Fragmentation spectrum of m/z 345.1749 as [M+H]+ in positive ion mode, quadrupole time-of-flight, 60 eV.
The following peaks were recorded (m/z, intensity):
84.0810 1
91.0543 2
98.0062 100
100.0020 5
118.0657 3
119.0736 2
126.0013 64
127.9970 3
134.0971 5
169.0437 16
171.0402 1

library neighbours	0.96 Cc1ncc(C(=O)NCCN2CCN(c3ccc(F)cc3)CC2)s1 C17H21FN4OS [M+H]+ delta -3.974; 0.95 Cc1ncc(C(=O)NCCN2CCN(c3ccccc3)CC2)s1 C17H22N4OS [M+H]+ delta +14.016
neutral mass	344.1671
formula	C18H24N4OS
precursor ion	C18H25N4OS+
smiles	Cc1cccc(N2CCN(CCNC(=O)c3cnc(C)s3)CC2)c1
